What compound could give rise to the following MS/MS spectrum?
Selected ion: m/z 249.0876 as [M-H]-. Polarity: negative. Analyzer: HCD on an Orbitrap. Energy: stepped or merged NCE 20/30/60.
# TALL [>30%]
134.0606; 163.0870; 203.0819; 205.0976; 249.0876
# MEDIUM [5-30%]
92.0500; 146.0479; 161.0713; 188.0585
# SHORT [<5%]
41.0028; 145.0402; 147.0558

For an [M-H]- ion, the uncharged species has mass 249.0876 + 1.0073 = 250.0949 Da.
6 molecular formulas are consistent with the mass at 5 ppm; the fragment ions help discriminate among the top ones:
C10H16F2N2OS -1.1 ppm, 51%
C7H15ClN6O2 +1.5 ppm, 10%
C12H14N2O4 -1.9 ppm, 100%
C7H14F4N2O3 +3.3 ppm, 0%
C13H15FN2S +3.5 ppm, 6%
Peak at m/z 203.0819: consistent with C11H11N2O2- from C12H14N2O4, impossible for C10H16F2N2OS.
C12H14N2O4 is favoured by the fragmentation data (-1.9 ppm; RDBE 7).
Given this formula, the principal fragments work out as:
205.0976 C11H13N2O2-, loss of carbon dioxide (CO2)
203.0819 C11H11N2O2-, loss of formic acid (or H2O + CO) (CH2O2)
188.0585 C10H8N2O2-, loss of C2H5O2
163.0870 C9H11N2O-, loss of C3H2O3
161.0713 C9H9N2O-, loss of C3H4O3
146.0479 C8H6N2O-, loss of C4H7O3
134.0606 C8H8NO-, loss of C4H5NO3
92.0500 C6H6N-, loss of C6H7NO4
41.0028 C2HO-, loss of C10H12N2O3
For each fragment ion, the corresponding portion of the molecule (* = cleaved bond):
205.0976 *CN(C)C(=O)c1ccc(NC(C)=O)cc1
203.0819 *CN(C)C(=O)c1ccc(NC(C)=O)cc1
163.0870 *CN(C)C(=O)c1ccc(N*)cc1
161.0713 *CN(C)C(=O)c1ccc(N*)cc1
Everything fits CC(=O)Nc1ccc(C(=O)N(C)CC(=O)O)cc1, a C12H14N2O4 molecule.
